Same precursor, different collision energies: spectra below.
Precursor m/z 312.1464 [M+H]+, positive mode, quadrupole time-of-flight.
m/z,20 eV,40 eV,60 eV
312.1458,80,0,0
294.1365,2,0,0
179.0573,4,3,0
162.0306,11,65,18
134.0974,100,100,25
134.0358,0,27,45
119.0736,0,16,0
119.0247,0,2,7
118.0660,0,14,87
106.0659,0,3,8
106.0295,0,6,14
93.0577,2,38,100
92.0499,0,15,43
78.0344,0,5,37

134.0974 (C9H12N+) is most intense at low collision energy but is overtaken by 93.0577 (C6H7N+) at high collision energy.
{"fragments": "162.0306 C7H4N3O2+; 134.0974 C9H12N+; 134.0358 C6H4N3O+; 119.0736 C8H9N+; 118.0660 C8H8N+; 93.0577 C6H7N+; 92.0499 C6H6N+; 78.0344 C5H4N+", "formula": "C16H17N5O2", "smiles": "CCCC(NC(=O)c1ccc2n[nH]c(=O)n2c1)c1ccccn1"}
